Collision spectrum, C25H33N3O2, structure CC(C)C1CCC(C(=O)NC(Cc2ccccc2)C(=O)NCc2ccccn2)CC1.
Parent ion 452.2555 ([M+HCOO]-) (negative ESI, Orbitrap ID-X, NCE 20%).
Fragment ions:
strong (>30%): 406.2475 237.1014 44.9976
